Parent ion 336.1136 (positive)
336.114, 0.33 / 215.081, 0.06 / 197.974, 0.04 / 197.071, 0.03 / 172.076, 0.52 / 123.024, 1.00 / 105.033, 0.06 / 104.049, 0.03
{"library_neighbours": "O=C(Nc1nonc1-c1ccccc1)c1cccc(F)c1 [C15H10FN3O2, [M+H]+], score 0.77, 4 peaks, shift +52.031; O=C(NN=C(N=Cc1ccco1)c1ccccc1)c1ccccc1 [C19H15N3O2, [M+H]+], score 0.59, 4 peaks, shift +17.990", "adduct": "[M+H]+", "formula": "C19H14FN3O2", "precursor_ion": "C19H15FN3O2+", "fragments": "172.076 C11H10NO+", "smiles": "Cc1oc(-c2ccccc2)nc1Cc1noc(-c2cccc(F)c2)n1", "name": "5-(3-fluorophenyl)-3-[(5-methyl-2-phenyl-1,3-oxazol-4-yl)methyl]-1,2,4-oxadiazole", "instrument": "Orbitrap ID-X", "collision_energy": "30% (normalized)"}
